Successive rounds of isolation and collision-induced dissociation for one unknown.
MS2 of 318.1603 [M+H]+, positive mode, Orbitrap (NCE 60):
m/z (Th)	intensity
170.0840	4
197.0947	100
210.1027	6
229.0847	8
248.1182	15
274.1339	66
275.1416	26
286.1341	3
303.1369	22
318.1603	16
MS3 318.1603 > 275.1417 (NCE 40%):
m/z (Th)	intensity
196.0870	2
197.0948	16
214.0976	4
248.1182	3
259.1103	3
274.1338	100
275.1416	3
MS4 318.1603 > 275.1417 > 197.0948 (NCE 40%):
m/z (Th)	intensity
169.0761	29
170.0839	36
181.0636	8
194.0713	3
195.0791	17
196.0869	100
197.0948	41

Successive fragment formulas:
C20H20N3O+ -(C2H3O)-> C18H17N3+ -(C6H6)-> C12H11N3+
FORMULA: C20H19N3O
NAME: 3-(4-methoxyphenyl)-2,5,7-trimethyl-3H-pyrido[4,3,2-de]quinazoline
SMILES: COc1ccc(N2C(C)=Nc3ccc(C)c4nc(C)cc2c34)cc1
